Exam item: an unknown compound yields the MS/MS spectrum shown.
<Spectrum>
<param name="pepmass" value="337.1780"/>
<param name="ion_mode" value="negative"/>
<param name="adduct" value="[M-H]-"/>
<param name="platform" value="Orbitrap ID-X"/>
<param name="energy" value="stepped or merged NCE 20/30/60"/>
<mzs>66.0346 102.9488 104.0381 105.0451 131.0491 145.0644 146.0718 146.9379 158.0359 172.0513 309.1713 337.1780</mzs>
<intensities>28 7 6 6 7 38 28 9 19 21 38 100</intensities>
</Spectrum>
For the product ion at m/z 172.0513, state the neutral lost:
C9H15N3
Write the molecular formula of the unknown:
C18H22N6O
Structure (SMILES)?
N#Cc1ccnc(OCC2CCCN(Cc3nnc4n3CCC4)C2)c1
